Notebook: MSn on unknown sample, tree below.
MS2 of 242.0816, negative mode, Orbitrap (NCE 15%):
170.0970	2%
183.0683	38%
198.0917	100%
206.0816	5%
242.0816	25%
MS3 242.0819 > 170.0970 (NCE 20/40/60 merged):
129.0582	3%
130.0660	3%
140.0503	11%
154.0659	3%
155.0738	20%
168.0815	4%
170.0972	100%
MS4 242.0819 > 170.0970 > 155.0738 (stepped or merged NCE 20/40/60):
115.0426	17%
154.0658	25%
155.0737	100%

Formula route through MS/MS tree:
C14H12NO3- -(C2O3)-> C12H12N- -(CH3)-> C11H9N-
Question: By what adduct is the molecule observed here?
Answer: [M-H]-
Question: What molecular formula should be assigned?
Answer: C14H13NO3
Question: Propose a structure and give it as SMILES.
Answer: Cc1cc(=O)n(-c2ccccc2)c(C)c1C(=O)O
Question: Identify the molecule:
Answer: 2,4-dimethyl-6-oxo-1-phenyl-1,6-dihydropyridine-3-carboxylic acid
